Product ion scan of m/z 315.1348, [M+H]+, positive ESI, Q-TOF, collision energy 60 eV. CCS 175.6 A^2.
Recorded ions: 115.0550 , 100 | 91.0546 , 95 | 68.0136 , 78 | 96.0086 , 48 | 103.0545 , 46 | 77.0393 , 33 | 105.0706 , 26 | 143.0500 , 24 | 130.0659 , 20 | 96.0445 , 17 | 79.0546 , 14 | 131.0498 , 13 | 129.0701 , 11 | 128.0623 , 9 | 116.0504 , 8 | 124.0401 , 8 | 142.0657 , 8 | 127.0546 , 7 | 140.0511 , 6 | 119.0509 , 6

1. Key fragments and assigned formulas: 143.0500 C10H7O+; 115.0550 C9H7+; 105.0706 C8H9+; 103.0545 C8H7+; 96.0086 C4H2NO2+; 91.0546 C7H7+; 77.0393 C6H5+; 68.0136 C3H2NO+
2. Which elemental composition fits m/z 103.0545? C8H7+
3. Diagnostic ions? 91.0546 = benzyl/tropylium; 77.0393 = phenyl
4. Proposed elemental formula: C17H18N2O4
5. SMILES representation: CCc1nocc1C(=O)N1CCc2c(cccc2C(=O)OC)C1
6. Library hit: methyl 2-(3-ethyl-1,2-oxazole-4-carbonyl)-1,2,3,4-tetrahydroisoquinoline-5-carboxylate
